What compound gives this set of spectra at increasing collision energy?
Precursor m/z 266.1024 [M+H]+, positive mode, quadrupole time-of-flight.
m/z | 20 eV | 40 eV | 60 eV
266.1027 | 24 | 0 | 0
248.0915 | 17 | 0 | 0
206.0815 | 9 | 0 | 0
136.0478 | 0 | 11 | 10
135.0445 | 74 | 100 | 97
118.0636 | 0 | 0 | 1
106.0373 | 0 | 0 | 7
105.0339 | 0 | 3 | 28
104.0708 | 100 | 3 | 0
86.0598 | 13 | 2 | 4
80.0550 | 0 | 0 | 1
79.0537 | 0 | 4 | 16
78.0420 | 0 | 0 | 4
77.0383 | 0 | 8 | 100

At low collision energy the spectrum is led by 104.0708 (C4H10NO2+); at high energy, 77.0383 (C6H5+) takes over.
FRAGMENTS	248.0915 C13H14NO4+; 135.0445 C8H7O2+; 105.0339 C7H5O+; 104.0708 C4H10NO2+; 86.0598 C4H8NO+; 79.0537 C6H7+; 77.0383 C6H5+
FORMULA	C13H15NO5
SMILES	CN(CCC(=O)O)C(=O)Cc1ccc2c(c1)OCO2
